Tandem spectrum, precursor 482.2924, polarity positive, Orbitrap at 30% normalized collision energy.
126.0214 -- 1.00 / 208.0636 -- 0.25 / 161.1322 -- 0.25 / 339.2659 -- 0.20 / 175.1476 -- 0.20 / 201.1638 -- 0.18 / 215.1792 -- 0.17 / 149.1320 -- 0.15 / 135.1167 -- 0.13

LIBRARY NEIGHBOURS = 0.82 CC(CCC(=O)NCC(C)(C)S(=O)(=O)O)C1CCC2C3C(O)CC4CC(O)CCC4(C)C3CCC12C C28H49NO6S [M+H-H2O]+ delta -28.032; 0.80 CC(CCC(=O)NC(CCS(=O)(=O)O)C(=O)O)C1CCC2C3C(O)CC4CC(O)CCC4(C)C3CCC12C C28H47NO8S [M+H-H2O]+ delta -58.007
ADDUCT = [M+H-H2O]+
FORMULA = C26H45NO6S
NP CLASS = Terpenoids; Steroids; Cholane steroids
SMILES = CC(CCC(=O)NCCS(=O)(=O)O)C1CCC2C3CCC4CC(O)CCC4(C)C3CC(O)C12C
NAME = Taurodeoxycholic acid
REPORTED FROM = Homo sapiens
